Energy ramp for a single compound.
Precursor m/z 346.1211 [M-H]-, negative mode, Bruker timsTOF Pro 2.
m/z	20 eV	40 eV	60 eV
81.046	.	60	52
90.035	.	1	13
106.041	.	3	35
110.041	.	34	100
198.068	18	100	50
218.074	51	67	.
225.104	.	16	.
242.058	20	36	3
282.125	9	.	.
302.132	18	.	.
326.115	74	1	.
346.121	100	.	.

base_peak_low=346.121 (C17H17FN3O4-); base_peak_high=110.041 (C6H5FN-)
Fragment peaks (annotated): 326.115 C17H16N3O4-, 302.132 C16H17FN3O2-, 218.074 C11H9FN3O-, 198.068 C11H8N3O-, 110.041 C6H5FN-, 106.041 C5H4N3-, 90.035 C6H4N-, 81.046 C4H5N2-. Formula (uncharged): C17H18FN3O4. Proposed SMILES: Cc1c(C(=O)Nc2cc(C(=O)O)ccc2F)cnn1C1CCOCC1. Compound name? 4-fluoro-3-[5-methyl-1-(oxan-4-yl)-1H-pyrazole-4-amido]benzoic acid.
